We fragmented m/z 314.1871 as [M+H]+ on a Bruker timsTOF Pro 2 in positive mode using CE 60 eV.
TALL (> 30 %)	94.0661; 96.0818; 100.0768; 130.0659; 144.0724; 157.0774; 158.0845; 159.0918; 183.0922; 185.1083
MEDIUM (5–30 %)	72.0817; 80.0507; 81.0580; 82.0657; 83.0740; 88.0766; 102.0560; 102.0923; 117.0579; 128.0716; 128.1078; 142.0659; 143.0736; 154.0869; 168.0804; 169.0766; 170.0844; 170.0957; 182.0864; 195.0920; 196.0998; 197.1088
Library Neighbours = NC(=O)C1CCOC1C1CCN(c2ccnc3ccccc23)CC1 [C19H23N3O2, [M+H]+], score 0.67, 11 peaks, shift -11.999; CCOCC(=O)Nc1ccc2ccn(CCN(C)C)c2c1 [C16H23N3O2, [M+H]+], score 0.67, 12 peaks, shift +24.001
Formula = C18H23N3O2
Precursor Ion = C18H24N3O2+
Rdbe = 9
Name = methyl 2-{4-[(8-methylquinolin-5-yl)amino]piperidin-1-yl}acetate
Smiles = c1(C)ccc(NC2CCN(CC(=O)OC)CC2)c2cccnc12
